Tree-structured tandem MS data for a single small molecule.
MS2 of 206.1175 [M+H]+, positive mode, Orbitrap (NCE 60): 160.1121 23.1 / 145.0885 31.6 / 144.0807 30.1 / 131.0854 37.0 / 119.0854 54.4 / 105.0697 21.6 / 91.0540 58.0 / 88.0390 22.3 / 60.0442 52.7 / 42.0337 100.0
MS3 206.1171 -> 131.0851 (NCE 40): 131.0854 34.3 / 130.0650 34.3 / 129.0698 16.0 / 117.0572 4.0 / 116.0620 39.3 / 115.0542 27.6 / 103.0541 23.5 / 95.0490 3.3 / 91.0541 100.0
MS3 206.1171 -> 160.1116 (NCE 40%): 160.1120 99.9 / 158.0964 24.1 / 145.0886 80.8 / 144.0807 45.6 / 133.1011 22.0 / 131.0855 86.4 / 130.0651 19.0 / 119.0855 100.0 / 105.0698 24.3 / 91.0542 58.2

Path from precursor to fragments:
C12H16NO2+ -(C2H5NO2)-> C10H11+
C12H16NO2+ -(CH2O2)-> C11H14N+
{"formula": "C12H15NO2", "smiles": "Cc1cccc2c1CCN(CC(=O)O)C2", "name": "2-(5-methyl-1,2,3,4-tetrahydroisoquinolin-2-yl)acetic acid"}
